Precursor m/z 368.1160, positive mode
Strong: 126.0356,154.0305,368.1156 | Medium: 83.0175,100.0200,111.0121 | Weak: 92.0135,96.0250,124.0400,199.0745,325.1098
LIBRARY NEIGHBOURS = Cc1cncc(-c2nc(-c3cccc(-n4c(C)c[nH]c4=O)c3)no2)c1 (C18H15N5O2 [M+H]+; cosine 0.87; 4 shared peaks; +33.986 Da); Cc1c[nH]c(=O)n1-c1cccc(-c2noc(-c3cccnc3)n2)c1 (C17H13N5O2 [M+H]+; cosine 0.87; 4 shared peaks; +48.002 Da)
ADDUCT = [M+H]+
NEUTRAL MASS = 367.1081
CANDIDATE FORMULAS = C18H14FN5O3 (+1.8 ppm), C14H26Cl2F3NS (-7.6 ppm), C10H15F2N7O6 (+9.6 ppm); 106 CHNOPSFCl formulas within 10 ppm
FORMULA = C18H14FN5O3
PRECURSOR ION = C18H15FN5O3+
GROUPS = methoxy; benzene ring; pyridine; imidazole; aryl fluoride
SMILES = COc1cnc(F)c(-c2nc(-c3cccc(-n4c(C)c[nH]c4=O)c3)no2)c1
INSTRUMENT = Bruker timsTOF Pro 2
COLLISION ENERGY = 20/40/60 eV combined
CCS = 193.7
